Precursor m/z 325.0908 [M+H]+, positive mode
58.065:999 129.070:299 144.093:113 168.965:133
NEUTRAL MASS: 324.0837
FORMULA: C15H21BrN2O
PRECURSOR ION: C15H22BrN2O+
FRAGMENTS: 168.965 C7H6Br+; 129.070 C10H9+; 58.065 C3H8N+
SMILES: CC(C)(N)C(=O)NCC1(Cc2cccc(Br)c2)CC1
INSTRUMENT: Orbitrap ID-X
COLLISION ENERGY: NCE 60%
